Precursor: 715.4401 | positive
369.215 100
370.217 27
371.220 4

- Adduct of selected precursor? [2M+Na]+
- Which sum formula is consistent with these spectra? C20H30N2O3
- Fragment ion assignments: 369.215 C20H30N2NaO3+
- Instrument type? Bruker timsTOF Pro 2
- Which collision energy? 60 eV
- CCS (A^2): 260.4
